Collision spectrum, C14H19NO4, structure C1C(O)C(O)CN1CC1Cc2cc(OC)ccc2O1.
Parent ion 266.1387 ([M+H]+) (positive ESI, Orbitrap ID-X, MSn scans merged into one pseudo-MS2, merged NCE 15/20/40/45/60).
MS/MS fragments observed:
79.0540 9
100.0755 7
105.0697 5
109.0646 12
116.0704 6
130.0861 7
137.0596 23
266.1387 100
